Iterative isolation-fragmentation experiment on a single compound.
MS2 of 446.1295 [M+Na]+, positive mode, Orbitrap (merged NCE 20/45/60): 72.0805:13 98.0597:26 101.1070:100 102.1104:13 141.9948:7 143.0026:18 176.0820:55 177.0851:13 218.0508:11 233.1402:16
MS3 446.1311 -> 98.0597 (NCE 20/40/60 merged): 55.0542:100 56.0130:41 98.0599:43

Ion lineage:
C23H22FN3NaO2S+ -(C18H14FN2NaOS)-> C5H8NO+
1. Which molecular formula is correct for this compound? C23H22FN3O2S
2. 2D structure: c1(F)ccc(C(=O)N2CCCN(C(=O)c3csc(Cc4ccccc4)n3)CC2)cc1
